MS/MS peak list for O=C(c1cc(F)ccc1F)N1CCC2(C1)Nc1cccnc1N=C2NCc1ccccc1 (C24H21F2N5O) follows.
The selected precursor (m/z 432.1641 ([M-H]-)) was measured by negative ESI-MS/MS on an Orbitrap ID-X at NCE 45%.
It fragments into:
m/z 113.0202(100) [C6H3F2-] 263.1291(69) [C16H15N4-] 118.0404(65) [C6H4N3-] 325.0895(61) 41.9980(44) [CNO-] 305.0834(37) 158.0714(34) [C9H8N3-] 327.1060(28) [C17H13F2N4O-] 211.0614(26) [C11H7N4O-] 261.1131(22) [C16H13N4-] 290.1039(19) [C16H12N5O-] 170.0715(16) [C10H8N3-]
